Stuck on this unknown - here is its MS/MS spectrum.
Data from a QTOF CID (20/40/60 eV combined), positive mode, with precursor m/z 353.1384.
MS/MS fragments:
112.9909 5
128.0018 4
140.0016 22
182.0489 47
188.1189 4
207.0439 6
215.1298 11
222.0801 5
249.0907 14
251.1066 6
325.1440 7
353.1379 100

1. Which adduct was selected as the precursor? [M+H]+
2. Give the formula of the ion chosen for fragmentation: C16H22ClN4O3+
3. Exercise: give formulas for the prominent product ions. 325.1440 C15H22ClN4O2+, 249.0907 C12H14ClN4+, 215.1298 C12H15N4+, 182.0489 C8H9ClN3+, 140.0016 C5H3ClN3+
4. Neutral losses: CO (carbon monoxide) to 325.1440
5. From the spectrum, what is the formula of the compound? C16H21ClN4O3
6. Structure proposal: CC(CN(C(=O)c1nc(N2CCCC2)ncc1Cl)C1CC1)C(=O)O
7. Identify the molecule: 3-{1-[5-chloro-2-(pyrrolidin-1-yl)pyrimidin-4-yl]-N-cyclopropylformamido}-2-methylpropanoic acid
